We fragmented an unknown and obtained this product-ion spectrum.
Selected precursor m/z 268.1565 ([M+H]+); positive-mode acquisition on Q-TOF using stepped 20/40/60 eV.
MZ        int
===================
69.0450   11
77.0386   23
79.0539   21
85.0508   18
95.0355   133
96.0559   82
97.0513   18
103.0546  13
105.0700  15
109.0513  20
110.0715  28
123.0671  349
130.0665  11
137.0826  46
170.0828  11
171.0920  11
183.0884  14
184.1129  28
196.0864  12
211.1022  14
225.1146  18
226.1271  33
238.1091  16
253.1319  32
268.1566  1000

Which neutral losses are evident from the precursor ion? CH3 (a methyl radical) to 253.1319
Molecular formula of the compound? C15H17N5
Structure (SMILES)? CCc1ccc(Nc2cc(CC)nc3ncnn23)cc1
